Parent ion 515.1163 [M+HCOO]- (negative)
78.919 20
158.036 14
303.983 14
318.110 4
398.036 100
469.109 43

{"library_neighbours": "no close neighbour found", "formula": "C20H23BrN8O", "diagnostic_ions": "78.919 = bromide", "class": "N-phenylureas", "smiles": "c1c(NC(=O)N2CCCC2)cccc1Nc1ncc(Br)c(NCCc2cnc[nH]2)n1", "instrument": "Orbitrap ID-X, MSn scans merged into one pseudo-MS2", "collision_energy": "merged NCE 15/20/40/60"}
